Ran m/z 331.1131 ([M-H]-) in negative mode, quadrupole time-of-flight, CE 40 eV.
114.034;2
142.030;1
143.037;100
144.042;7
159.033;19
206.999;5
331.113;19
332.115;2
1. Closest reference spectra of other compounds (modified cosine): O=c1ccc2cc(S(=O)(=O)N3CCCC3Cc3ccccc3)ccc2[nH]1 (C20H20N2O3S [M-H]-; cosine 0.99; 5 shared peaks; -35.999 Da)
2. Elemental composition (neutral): C17H20N2O3S
3. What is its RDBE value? 9
4. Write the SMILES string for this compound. O=c1ccc2cc(S(=O)(=O)N3CCC(C4CC4)CC3)ccc2[nH]1
